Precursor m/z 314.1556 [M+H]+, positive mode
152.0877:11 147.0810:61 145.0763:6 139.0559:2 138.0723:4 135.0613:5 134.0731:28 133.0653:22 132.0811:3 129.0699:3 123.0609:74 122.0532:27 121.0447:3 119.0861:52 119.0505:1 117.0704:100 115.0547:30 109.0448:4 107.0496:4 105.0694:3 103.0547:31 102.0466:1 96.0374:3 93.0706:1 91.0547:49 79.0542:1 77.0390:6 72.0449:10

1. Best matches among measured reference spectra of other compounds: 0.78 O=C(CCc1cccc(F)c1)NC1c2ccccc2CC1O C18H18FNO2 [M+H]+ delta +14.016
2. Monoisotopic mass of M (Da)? 313.1478
3. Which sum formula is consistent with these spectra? C19H20FNO2
4. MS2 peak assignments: 123.0609 C8H8F+, 117.0704 C9H9+, 91.0547 C7H7+
5. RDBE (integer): 10
6. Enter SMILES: O=C(COc1ccc2c(c1)CCC2)NCCc1cccc(F)c1
7. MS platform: Bruker timsTOF Pro 2
8. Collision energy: 40 eV
9. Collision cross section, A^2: 180.2
